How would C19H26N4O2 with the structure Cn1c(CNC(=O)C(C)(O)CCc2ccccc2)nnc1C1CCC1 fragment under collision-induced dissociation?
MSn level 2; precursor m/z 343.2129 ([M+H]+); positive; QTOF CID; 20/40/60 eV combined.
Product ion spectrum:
91.0548	33
110.0720	18
122.0721	41
131.0863	13
138.1034	7
139.0987	12
150.1033	35
165.0776	7
167.1298	47
297.1715	7
325.2022	8
343.2133	100
